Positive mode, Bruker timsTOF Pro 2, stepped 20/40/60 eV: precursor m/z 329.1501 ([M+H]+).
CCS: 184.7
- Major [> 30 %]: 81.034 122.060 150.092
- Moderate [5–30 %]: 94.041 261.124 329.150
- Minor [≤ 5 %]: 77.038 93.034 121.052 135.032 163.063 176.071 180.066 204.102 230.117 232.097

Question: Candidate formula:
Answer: C18H20N2O4
Question: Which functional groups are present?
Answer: amide; lactam; benzene ring; furan
Question: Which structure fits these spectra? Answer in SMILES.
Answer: CCOc1ccc(N2CC(C(=O)NCc3ccco3)CC2=O)cc1
Question: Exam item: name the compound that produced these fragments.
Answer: 1-(4-ethoxyphenyl)-N-[(furan-2-yl)methyl]-5-oxopyrrolidine-3-carboxamide
